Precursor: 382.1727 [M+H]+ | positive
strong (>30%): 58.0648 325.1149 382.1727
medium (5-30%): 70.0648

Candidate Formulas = C22H21F2N3O (+0.4 ppm), C16H31NO5S2 (+2.8 ppm), C12H22F3N9S (-4.4 ppm), C14H20FN9O3 (-5.0 ppm); 41 CHNOPSFCl formulas within 5 ppm
Formula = C22H21F2N3O
Precursor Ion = C22H22F2N3O+
Class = Piperazines
Groups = phenol, tertiary amine, aniline nitrogen, benzene ring, pyridine, piperazine, aryl fluoride
Smiles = CN1CCN(c2ccc(-c3ccncc3-c3cc(F)c(O)c(F)c3)cc2)CC1
Instrument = Orbitrap ID-X
Collision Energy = NCE 45%
